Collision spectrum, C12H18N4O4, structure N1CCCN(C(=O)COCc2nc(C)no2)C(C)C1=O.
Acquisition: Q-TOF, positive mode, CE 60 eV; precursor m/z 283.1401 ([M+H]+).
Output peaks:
68.0493 23
69.0449 27
70.0653 28
83.0604 42
84.0813 100
97.0400 41
97.0764 100
98.0839 52
111.0924 24
113.0717 32
125.1078 96
127.0870 27
CCS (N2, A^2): 161.7
